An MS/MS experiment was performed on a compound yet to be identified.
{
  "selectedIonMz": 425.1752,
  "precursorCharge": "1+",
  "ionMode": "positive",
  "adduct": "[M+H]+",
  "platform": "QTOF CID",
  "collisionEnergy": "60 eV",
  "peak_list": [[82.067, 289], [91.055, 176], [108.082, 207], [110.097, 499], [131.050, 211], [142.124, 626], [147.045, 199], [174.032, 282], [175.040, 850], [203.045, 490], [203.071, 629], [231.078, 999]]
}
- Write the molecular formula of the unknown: C20H28N2O6S
- Identify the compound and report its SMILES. CCOC(=O)c1oc2ccc(S(=O)(=O)NCC3(COC)CCNCC3)cc2c1C
